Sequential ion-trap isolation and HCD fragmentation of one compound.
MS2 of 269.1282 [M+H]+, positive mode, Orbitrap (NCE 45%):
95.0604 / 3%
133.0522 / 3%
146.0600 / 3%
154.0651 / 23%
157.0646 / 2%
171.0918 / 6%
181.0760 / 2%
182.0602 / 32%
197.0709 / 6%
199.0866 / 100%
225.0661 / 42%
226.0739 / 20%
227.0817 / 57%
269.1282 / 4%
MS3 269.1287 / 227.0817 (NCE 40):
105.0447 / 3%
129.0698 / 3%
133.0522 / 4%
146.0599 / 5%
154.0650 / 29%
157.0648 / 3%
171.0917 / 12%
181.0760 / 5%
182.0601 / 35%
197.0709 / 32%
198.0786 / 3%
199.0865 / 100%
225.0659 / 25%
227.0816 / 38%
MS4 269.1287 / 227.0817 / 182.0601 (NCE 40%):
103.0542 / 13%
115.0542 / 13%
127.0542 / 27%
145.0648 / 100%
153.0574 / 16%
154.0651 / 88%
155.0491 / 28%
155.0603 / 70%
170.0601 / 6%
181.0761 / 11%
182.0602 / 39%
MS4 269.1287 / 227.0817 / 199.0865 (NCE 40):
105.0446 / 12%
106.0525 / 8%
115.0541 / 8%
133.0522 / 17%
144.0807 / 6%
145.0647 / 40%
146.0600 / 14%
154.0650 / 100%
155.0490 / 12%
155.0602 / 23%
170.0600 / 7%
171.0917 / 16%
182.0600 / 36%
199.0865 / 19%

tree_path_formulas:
C16H17N2O2+, minus C3H6 gives C13H11N2O2+, minus CH3NO gives C12H8NO+
C16H17N2O2+, minus C3H6 gives C13H11N2O2+, minus CO gives C12H11N2O+
1. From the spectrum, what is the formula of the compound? C16H16N2O2
2. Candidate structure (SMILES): CC(C)Oc1ccccc1-c1cnc2c(c1)CC(=O)N2
3. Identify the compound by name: 5-[2-(propan-2-yloxy)phenyl]-1H,2H,3H-pyrrolo[2,3-b]pyridin-2-one
